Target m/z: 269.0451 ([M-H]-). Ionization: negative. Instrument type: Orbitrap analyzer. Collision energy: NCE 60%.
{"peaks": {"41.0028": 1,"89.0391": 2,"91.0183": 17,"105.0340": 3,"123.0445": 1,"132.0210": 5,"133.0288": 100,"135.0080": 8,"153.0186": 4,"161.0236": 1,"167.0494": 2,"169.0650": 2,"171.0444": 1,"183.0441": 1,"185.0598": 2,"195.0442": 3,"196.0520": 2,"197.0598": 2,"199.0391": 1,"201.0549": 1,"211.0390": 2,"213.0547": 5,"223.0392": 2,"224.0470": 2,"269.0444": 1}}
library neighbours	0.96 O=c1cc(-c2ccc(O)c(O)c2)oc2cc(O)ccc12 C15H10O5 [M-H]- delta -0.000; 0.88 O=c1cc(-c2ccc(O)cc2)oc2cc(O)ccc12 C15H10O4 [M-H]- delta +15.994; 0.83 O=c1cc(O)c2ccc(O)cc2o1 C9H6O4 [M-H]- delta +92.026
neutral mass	270.0528
candidate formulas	C15H10O5 (-1.7 ppm), C10H10F4O4 (+3.2 ppm), C8H10N6O3S (-4.2 ppm), C8H16ClN2O4P (-4.6 ppm); 20 CHNOPSFCl formulas within 5 ppm
formula	C15H10O5
name	Sulfuretin
smiles	O=C1C(=Cc2ccc(O)c(O)c2)Oc2cc(O)ccc21
